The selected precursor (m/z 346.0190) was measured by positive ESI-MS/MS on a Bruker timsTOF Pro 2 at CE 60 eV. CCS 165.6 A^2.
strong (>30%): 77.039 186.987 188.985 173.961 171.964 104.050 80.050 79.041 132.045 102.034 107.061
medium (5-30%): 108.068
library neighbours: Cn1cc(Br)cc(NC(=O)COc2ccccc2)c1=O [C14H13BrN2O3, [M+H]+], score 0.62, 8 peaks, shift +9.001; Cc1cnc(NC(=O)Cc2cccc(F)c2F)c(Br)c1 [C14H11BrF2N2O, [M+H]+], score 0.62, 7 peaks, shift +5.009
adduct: [M+H]+
formula: C15H12BrN3O2
smiles: CN(C(=O)Cc1noc2ccccc12)c1ncccc1Br
